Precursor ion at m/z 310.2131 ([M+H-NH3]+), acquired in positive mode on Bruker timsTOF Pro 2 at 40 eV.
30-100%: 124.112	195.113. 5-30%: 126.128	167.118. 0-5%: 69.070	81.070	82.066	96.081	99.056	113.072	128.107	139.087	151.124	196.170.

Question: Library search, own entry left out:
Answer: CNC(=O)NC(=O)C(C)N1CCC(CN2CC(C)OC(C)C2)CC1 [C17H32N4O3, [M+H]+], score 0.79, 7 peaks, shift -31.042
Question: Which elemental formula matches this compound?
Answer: C16H30N4O3
Question: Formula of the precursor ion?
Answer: C16H28N3O3+
Question: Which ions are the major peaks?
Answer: 195.113 C10H15N2O2+, 167.118 C9H15N2O+, 139.087 C7H11N2O+, 126.128 C8H16N+, 124.112 C8H14N+
Question: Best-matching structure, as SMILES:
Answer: CC1CN(CC2CCN(C(C)C(=O)NC(N)=O)CC2)CC(C)O1
